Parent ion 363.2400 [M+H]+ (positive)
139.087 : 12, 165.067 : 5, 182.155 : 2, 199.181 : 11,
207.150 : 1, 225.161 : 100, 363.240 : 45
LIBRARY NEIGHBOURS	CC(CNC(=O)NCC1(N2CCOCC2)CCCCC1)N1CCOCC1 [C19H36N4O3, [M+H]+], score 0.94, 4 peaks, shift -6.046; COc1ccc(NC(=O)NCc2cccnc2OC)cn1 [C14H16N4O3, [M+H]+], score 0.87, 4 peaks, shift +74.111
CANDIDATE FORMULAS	C19H30N4O3 (+2.6 ppm), C14H31ClN8O (+4.9 ppm), C13H31N8O2P (+5.4 ppm), C14H28F2N8O (-7.4 ppm); 22 CHNOPSFCl formulas within 10 ppm
FORMULA	C19H30N4O3
GROUPS	alcohol, tertiary amine, urea, pyridine, piperidine
SMILES	C1CCC(O)C(N2CCC(NC(=O)Nc3cccn(CC)c3=O)CC2)C1
INSTRUMENT	Bruker timsTOF Pro 2
COLLISION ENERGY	20 eV
CCS	191.7
